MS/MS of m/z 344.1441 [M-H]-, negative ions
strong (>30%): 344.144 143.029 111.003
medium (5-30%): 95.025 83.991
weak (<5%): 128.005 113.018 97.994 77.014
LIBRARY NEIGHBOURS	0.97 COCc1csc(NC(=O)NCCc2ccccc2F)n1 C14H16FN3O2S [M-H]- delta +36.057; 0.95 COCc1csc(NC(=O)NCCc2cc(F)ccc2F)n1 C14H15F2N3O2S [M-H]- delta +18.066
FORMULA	C18H23N3O2S
RDBE	9
GROUPS	methoxy, urea, benzene ring, thiazole
SMILES	c1(COC)csc(NC(=O)NCC2CCc3ccccc3CC2)n1
INSTRUMENT	Bruker timsTOF Pro 2
COLLISION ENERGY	stepped 20/40/60 eV
CCS	193.9
